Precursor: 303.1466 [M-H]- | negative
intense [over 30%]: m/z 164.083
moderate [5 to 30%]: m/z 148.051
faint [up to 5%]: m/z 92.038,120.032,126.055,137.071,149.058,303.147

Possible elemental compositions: C15H20N4O3 (+1.1 ppm), C13H22F2N4S (+1.8 ppm), C13H19F3N4O (+9.1 ppm); 22 CHNOPSFCl formulas within 10 ppm. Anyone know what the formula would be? C15H20N4O3. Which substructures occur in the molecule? amide; lactam; pyridine. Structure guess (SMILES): CCN1CC(C(=O)Nc2ccc(C(=O)N(C)C)cn2)CC1=O. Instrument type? Bruker timsTOF Pro 2. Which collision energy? 40 eV. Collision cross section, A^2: 183.3.
